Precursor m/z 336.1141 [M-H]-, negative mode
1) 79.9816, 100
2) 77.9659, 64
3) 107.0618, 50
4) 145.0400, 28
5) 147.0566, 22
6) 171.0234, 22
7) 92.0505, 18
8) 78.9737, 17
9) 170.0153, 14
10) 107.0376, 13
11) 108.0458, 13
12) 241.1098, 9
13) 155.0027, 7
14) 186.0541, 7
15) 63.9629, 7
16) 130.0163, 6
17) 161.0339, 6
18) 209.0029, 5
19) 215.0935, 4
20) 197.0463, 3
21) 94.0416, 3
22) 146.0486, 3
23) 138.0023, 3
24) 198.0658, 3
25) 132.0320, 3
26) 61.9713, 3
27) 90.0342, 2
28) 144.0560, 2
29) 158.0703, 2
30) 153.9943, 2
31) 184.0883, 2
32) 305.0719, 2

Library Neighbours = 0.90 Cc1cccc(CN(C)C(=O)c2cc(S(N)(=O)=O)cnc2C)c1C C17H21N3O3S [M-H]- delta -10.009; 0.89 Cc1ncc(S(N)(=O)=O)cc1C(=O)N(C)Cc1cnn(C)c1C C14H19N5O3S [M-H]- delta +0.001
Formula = C14H19N5O3S
Smiles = n1cc(CN(C)C(=O)c2cc(S(N)(=O)=O)cnc2C)cn1CC
Instrument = Bruker timsTOF Pro 2
Collision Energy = 60 eV
Ccs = 174.3
